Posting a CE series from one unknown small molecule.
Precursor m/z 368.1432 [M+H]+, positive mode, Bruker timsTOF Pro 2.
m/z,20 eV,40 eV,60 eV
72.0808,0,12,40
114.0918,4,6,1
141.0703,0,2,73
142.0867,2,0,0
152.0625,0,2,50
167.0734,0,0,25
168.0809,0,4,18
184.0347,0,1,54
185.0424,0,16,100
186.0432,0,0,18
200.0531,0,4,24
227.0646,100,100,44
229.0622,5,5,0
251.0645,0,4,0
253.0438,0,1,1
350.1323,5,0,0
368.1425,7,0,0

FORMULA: C20H21N3O2S
SMILES: CC(=O)NC(C(=O)Nc1nc(-c2ccc3ccccc3c2)cs1)C(C)C
